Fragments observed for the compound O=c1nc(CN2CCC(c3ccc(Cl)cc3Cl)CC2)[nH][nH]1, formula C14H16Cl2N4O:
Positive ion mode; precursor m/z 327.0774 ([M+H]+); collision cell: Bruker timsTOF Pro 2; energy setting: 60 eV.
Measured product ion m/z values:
-----
129.071 <100>,
158.977 <67>,
164.039 <53>,
170.976 <49>,
95.061 <36>,
128.062 <33>,
163.032 <21>,
136.008 <21>
-----
Ion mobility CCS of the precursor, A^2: 179.3
